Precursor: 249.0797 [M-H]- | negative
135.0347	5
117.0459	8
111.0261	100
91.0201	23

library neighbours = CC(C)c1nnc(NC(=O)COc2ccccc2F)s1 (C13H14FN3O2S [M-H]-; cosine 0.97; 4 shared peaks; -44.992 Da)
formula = C11H11FN4O2
smiles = Cn1cnnc1NC(=O)COc1ccccc1F
instrument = Bruker timsTOF Pro 2
collision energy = 60 eV
ccs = 156.2
